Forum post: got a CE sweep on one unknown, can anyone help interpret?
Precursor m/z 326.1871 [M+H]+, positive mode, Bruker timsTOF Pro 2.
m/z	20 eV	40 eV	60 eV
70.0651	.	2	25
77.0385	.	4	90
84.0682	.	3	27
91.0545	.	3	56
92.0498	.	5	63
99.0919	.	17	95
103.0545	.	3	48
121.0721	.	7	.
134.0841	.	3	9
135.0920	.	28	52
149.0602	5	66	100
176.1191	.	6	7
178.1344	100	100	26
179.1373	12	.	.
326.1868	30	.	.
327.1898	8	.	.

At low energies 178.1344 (C10H16N3+) dominates the spectrum; 149.0602 (C9H9O2+) does so at high energies.
Formula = C19H23N3O2
Smiles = CCc1ccc(O)c(C(=O)N2CCN(Cc3ccccn3)CC2)c1
